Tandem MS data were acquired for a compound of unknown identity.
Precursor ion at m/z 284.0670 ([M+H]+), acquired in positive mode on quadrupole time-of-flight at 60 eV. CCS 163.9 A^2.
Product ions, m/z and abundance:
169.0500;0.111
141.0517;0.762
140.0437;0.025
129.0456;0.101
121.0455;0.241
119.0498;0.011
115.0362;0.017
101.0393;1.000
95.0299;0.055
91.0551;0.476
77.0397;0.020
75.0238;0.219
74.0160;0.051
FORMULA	C12H11F2N3OS
SMILES	Cc1nsc(NC(=O)c2ccc(C(C)(F)F)cc2)n1
